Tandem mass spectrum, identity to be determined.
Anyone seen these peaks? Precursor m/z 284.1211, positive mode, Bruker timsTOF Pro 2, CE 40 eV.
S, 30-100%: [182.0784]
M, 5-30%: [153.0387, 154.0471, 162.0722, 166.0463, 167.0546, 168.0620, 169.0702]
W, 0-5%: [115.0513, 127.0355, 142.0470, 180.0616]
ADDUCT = [M+H]+
FRAGMENTS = 182.0784 C10H10F2N+; 169.0702 C9H9F2N+; 168.0620 C9H8F2N+; 167.0546 C9H7F2N+; 166.0463 C9H6F2N+; 154.0471 C8H6F2N+; 153.0387 C8H5F2N+; 127.0355 C7H5F2+
FORMULA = C13H15F2N3O2
SMILES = CNC(=O)NC(=O)CN1CCCc2cc(F)c(F)cc21
